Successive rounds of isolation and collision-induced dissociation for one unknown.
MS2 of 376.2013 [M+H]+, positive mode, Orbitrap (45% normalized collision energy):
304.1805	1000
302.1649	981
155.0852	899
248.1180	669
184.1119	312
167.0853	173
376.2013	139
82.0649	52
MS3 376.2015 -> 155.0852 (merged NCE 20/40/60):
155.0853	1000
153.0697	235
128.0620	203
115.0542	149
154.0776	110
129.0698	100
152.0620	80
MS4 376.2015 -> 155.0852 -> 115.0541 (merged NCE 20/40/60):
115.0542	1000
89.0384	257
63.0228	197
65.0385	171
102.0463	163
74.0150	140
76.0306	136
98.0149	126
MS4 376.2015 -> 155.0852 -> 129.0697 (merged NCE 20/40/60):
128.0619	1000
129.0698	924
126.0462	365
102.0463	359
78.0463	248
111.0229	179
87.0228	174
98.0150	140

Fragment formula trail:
C23H26N3O2+ -(C11H15N3O2)-> C12H11+ -(C3H4)-> C9H7+
C23H26N3O2+ -(C11H15N3O2)-> C12H11+ -(C2H2)-> C10H9+
FORMULA: C23H25N3O2
SMILES: CCOC(=O)c1nc(N2CCC(Cc3ccccc3)CC2)c2ccccc2n1
